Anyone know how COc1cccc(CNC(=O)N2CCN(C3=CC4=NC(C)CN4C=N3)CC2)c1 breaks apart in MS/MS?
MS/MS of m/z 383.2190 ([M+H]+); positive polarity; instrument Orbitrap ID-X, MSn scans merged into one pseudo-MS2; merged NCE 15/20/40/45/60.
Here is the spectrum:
strong (>30%): 220.156 [C11H18N5+] 383.219 [C20H27N6O2+]
medium (5-30%): 163.098 [C8H11N4+] 177.113 [C9H13N4+]
weak (<5%): 136.087 [C7H10N3+]
